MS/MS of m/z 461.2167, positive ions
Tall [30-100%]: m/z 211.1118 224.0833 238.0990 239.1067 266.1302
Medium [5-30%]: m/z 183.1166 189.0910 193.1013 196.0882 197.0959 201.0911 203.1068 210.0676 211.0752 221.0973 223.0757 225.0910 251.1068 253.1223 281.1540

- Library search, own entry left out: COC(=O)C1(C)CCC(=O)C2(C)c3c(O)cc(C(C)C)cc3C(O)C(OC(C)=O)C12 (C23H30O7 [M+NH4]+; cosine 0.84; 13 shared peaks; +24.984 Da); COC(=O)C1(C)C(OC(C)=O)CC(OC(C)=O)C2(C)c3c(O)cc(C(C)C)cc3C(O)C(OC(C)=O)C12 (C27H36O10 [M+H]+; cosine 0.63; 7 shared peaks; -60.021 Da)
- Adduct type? [M+H]+
- Which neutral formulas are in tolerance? C25H32O8 (-0.6 ppm), C12H30F5N8O3P (-1.0 ppm), C26H28N4O4 (-3.5 ppm); 91 CHNOPSFCl formulas within 5 ppm
- Chemical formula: C25H32O8
- Which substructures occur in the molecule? ester; ketone; phenol; methoxy; benzene ring
- Any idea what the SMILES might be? COC(=O)C1(C)CCC(OC(C)=O)C2(C)c3c(O)cc(C(C)C)cc3C(=O)C(OC(C)=O)C12
- Which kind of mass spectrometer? Orbitrap ID-X
- Collision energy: NCE 60
